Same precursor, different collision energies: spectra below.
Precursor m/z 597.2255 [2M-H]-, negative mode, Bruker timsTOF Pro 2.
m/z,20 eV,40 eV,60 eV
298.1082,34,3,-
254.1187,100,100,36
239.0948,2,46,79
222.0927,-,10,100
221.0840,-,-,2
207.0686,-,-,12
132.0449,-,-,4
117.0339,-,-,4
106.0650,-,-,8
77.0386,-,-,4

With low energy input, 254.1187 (C16H16NO2-) is the prominent product ion; with high energy input, 222.0927 (C15H12NO-) is.
FRAGMENTS: 298.1082 C17H16NO4-; 254.1187 C16H16NO2-; 222.0927 C15H12NO-
FORMULA: C17H17NO4
SMILES: COC(C(=O)Nc1cccc(CC(=O)O)c1)c1ccccc1
